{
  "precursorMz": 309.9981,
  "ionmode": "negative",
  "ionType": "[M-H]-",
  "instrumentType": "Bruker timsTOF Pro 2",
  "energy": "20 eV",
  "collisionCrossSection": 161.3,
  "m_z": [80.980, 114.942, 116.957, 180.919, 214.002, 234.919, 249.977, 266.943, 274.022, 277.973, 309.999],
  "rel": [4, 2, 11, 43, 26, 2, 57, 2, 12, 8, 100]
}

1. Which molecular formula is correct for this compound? C10H14ClNO4S2
2. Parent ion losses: CH4O (methanol) to 277.973; ClH (hydrogen chloride) to 274.022
3. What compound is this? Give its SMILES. COC(=O)C(NS(=O)(=O)c1ccc(Cl)s1)C(C)C
